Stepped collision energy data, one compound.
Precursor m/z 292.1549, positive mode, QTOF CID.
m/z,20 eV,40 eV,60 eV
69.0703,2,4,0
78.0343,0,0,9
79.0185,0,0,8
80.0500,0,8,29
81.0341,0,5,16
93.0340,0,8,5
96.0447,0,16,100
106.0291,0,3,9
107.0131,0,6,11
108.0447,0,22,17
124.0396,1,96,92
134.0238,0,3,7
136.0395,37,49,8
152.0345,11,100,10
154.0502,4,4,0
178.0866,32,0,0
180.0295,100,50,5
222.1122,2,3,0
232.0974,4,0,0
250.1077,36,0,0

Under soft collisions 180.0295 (C8H6NO4+) leads; under hard collisions 96.0447 (C5H6NO+) leads.
Which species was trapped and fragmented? [M+H]+
Molecular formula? C16H21NO4
Assigned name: 3-(2-cyclopropylpropanamido)-4-(propan-2-yloxy)benzoic acid
Top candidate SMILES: CC(C)Oc1ccc(C(=O)O)cc1NC(=O)C(C)C1CC1
